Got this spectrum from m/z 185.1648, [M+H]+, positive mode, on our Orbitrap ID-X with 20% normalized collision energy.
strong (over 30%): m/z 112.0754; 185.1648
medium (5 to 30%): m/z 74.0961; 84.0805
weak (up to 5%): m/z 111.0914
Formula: C10H20N2O
Fragments: 112.0754 C6H10NO+; 111.0914 C6H11N2+; 84.0805 C5H10N+; 74.0961 C4H12N+
Rdbe: 2
Smiles: CCC(C)NC(=O)C1CCNCC1
